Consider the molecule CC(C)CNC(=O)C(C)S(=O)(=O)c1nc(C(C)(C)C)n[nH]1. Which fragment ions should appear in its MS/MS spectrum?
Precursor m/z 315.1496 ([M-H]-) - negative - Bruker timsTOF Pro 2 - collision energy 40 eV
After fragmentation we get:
strong (>30%): 195.162 216.082 [C8H14N3O2S-] 162.104 138.091
medium (5-30%): 193.146 194.094 66.011 [C2N3-] 178.099
Ion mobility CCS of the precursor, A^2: 175.5
